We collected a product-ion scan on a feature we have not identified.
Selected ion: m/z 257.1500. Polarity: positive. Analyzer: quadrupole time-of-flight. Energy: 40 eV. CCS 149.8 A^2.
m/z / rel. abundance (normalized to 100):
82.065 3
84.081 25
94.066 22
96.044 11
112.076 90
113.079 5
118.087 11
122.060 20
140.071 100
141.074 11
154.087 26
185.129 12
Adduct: [M+H]+
Formula: C12H20N2O4
Smiles: CCN(CCC(=O)O)C(=O)C1CCN(C)C(=O)C1
